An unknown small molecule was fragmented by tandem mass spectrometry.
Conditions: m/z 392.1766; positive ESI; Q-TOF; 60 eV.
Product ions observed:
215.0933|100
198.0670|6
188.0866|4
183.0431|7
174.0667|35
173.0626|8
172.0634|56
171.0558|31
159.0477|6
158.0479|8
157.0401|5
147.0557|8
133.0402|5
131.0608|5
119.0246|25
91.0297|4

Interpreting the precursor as [M+H]+ gives M = 392.1766 - 1.0073, i.e. 391.1693 Da.
Accurate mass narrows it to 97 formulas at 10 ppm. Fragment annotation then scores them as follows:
C23H22FN3O2 -0.7 ppm, 100%
C18H23ClFN7 +1.5 ppm, 100%
C16H22FN9S -2.5 ppm, 100%
C18H25F4N3S -3.1 ppm, 100%
C18H25N5O3S +3.9 ppm, 100%
Explained-intensity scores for C18H25N5O3S and C23H22FN3O2 are indistinguishable; the molecular formula is C18H25N5O3S (+3.9 ppm, RDBE 9).
Main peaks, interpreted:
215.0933 C11H11N4O+, loss of C7H15NO2S
198.0670 C11H8N3O+, loss of C7H18N2O2S
174.0667 C9H8N3O+, loss of C9H18N2O2S
171.0558 C10H7N2O+, loss of C8H19N3O2S
159.0477 C7H11O2S+, loss of C11H15N5O
147.0557 C8H7N2O+, loss of C10H19N3O2S
119.0246 C6H3N2O+, loss of C12H23N3O2S
It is N-[6-(3,5-dimethyl-1H-pyrazol-1-yl)pyridin-3-yl]-2-(methanesulfonylmethyl)piperidine-1-carboxamide, C18H25N5O3S; SMILES string Cc1cc(C)n(-c2ccc(NC(=O)N3CCCCC3CS(C)(=O)=O)cn2)n1.
